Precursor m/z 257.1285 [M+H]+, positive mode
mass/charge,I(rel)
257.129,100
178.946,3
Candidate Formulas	C15H16N2O2 (+0.2 ppm), C6H18FN6O2P (-0.3 ppm), C10H19F3N2S (-3.4 ppm), C10H17ClN6 (+3.5 ppm), C12H17FN2O3 (-4.3 ppm); 10 CHNOPSFCl formulas within 5 ppm
Formula	C15H16N2O2
Instrument	Orbitrap ID-X
Collision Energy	NCE 20
